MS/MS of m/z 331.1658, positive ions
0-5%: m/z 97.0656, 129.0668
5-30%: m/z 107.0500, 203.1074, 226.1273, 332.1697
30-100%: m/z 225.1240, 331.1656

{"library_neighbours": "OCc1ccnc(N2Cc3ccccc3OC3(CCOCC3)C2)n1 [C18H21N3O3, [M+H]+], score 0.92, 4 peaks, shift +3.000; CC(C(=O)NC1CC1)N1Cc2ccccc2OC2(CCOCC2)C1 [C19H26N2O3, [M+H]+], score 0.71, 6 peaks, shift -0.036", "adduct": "[M+H]+", "formula": "C18H22N2O4", "rdbe": "9", "groups": "imide; tertiary amine; benzene ring", "smiles": "C12(CCOCC1)CN(C1CCC(=O)NC1=O)Cc1ccccc1O2", "name": "3-{4,5-dihydro-3H-spiro[1,4-benzoxazepine-2,4'-oxan]-4-yl}piperidine-2,6-dione", "instrument": "Bruker timsTOF Pro 2", "collision_energy": "20 eV", "ccs": "175.3"}
